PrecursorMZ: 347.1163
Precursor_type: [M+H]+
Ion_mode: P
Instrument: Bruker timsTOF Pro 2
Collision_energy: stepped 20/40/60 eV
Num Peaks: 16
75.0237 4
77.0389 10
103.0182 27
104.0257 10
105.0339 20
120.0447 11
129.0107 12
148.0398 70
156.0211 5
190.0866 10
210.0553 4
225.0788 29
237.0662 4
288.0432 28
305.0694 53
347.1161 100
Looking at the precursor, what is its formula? C18H20ClN2O3+. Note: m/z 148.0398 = C8H6NO2+. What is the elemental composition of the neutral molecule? C18H19ClN2O3. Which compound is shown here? N1-(2-chloro-5-methoxyphenyl)-N4-(propan-2-yl)benzene-1,4-dicarboxamide. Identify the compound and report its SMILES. COc1ccc(Cl)c(NC(=O)c2ccc(C(=O)NC(C)C)cc2)c1.
